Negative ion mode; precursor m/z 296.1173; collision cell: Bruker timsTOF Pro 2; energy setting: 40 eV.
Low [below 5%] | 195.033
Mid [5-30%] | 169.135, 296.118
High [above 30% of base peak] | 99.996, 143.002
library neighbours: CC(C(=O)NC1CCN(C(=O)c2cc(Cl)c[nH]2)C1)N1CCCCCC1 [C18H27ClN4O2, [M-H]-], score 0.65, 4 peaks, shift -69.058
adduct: [M-H]-
formula: C14H20ClN3O2
precursor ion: C14H19ClN3O2-
fragments: 169.135 C9H17N2O-; 143.002 C5H4ClN2O-; 99.996 C4H3ClN-
smiles: c1(C(=O)NC2CCC(=O)NC2C(C)(C)C)cc(Cl)c[nH]1
